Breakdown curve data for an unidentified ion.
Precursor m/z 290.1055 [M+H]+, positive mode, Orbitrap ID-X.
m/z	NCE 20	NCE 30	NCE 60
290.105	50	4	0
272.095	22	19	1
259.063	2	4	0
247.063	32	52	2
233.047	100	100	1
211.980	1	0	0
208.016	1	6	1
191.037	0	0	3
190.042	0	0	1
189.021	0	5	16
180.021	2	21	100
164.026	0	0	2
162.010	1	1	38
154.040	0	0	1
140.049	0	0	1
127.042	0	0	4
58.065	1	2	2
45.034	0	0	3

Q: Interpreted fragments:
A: 272.095 C15H15ClN3+, 247.063 C13H12ClN2O+, 233.047 C12H10ClN2O+, 189.021 C10H6ClN2+, 162.010 C9H5ClN+
Q: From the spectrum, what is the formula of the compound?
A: C15H16ClN3O
Q: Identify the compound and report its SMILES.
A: CN1CCN(C(=O)c2cc(Cl)c3ccccc3n2)CC1
